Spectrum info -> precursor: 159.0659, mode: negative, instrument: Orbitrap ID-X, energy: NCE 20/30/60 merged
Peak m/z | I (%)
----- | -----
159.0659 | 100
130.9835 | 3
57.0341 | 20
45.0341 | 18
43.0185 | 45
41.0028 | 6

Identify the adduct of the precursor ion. [M-H]-. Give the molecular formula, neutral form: C7H12O4. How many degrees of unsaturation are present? 2. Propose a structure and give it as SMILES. CCOC1(C(=O)O)CCOC1.
